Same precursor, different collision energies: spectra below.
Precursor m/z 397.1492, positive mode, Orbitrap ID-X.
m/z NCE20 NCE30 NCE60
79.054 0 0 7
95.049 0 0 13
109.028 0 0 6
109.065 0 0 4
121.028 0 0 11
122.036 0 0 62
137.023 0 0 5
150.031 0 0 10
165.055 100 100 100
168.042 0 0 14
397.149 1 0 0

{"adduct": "[M+H]+", "formula": "C18H19F3N4O3", "smiles": "COc1cccc(C(=O)N2CCN(c3ccc(C(F)(F)F)nn3)CC2)c1OC"}
